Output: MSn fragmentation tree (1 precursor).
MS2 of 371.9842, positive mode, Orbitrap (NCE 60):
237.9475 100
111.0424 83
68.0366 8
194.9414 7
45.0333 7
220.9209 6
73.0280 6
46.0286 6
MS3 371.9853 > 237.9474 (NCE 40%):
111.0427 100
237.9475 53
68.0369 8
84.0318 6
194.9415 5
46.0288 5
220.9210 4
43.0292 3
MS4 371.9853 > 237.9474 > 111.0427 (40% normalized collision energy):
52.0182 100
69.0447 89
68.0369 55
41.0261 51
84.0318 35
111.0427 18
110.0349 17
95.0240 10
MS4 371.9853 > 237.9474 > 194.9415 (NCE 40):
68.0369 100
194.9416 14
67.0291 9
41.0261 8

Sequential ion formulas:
C9H12FIN3O4+ -(C5H7FO3)-> C4H5IN3O+ -(I)-> C4H5N3O+
C9H12FIN3O4+ -(C5H7FO3)-> C4H5IN3O+ -(CHNO)-> C3H4IN2+
ADDUCT	[M+H]+
FORMULA	C9H11FIN3O4
CLASS	Pyrimidine 2-deoxyribonucleosides
SMILES	Nc1nc(=O)n(C2OC(CO)C(O)C2F)cc1I
NAME	Fiacitabine
